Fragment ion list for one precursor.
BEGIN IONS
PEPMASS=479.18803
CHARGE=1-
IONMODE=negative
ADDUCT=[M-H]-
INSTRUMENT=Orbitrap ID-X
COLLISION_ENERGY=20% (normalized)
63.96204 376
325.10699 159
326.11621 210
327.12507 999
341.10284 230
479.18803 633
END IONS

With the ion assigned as [M-H]-, the free molecule has mass 479.18803 + 1.0073 = 480.1953.
Accurate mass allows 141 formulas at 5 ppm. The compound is C24H28N6O3S (+2.0 ppm, 14 rings plus double bonds).
Annotated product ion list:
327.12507 C20H15N4O-, loss of C4H12N2O2S
63.96204 O2S-, loss of C24H27N6O
Portions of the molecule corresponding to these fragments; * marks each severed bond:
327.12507 *Cc1cccc(Nc2nccc(Oc3ccc4[nH]c(C)cc4c3)n2)c1
Spectrum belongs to Sulfatinib (C24H28N6O3S); structure given as c1(CS(=O)(=O)NCCN(C)C)cccc(Nc2nccc(Oc3ccc4[nH]c(C)cc4c3)n2)c1.
